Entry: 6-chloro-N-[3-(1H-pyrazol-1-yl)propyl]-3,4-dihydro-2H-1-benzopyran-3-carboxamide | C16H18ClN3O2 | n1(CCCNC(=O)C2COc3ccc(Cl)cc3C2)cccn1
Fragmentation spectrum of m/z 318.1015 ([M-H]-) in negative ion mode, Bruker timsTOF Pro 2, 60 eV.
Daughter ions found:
65.0046  2
67.0317  9
117.0345  2
131.0499  14
153.0126  2
167.0268  100
Ion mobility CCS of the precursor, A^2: 177.7
